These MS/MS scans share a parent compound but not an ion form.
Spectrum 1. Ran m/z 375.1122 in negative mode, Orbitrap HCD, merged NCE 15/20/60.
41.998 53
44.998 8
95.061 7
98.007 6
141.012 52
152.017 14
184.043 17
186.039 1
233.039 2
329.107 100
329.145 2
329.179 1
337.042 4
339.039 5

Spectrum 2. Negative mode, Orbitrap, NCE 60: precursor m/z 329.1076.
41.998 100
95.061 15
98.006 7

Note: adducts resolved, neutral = 330.1140 from 375.1122 as [M+HCOO]-, 330.1149 from 329.1076 as [M-H]-.
{"formula": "C16H18N4O2S", "fragments": "from the [M-H]- precursor, 98.006 C4H4NS-, 95.061 C5H7N2-, 41.998 CNO-", "smiles": "Cc1cc(C)n(C(CNC(=O)Nc2cccs2)c2ccco2)n1"}
